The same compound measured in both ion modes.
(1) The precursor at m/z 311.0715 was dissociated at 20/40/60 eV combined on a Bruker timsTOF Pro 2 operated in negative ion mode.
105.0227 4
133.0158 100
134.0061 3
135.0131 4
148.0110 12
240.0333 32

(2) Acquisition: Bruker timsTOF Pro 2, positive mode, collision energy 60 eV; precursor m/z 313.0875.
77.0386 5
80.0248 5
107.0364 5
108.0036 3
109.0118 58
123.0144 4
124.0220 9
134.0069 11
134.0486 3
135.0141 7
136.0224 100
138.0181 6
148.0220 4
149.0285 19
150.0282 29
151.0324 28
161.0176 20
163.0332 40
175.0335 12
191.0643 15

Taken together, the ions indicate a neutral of 312.0788 from 311.0715 as [M-H]-, 312.0802 from 313.0875 as [M+H]+.
Q: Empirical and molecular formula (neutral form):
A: C14H12N6OS
Q: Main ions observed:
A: from the [M+H]+ precursor, 191.0643 C10H11N2S+, 163.0332 C8H7N2S+, 161.0176 C8H5N2S+, 151.0324 C7H7N2S+, 136.0224 C7H6NS+
Q: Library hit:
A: N-(1,3-benzothiazol-2-yl)-2-(3-cyano-1H-1,2,4-triazol-1-yl)-N-ethylacetamide
Q: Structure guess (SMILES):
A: N#Cc1ncn(CC(=O)N(CC)c2nc3ccccc3s2)n1
